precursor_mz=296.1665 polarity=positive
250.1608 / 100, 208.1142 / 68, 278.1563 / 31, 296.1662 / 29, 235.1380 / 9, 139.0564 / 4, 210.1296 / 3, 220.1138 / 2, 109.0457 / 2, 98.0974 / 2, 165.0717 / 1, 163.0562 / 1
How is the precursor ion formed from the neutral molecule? [M+H]+. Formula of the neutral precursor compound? C16H22FNO3. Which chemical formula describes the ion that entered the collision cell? C16H23FNO3+. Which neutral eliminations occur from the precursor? H2O (water) to 278.1563. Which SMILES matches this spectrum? COc1cccc(C2CCN(C(=O)C(C)(C)O)CC2)c1F. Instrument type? Bruker timsTOF Pro 2. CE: 20/40/60 eV combined. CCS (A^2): 171.6.
